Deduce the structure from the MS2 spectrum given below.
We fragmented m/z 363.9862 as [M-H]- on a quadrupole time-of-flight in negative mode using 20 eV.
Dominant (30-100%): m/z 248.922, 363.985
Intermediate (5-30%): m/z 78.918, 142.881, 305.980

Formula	C12H16BrNO5S
Groups	carboxylic acid, methoxy, sulfonamide, benzene ring, aryl bromide
Smiles	CCCN(CC(=O)O)S(=O)(=O)c1cc(OC)ccc1Br
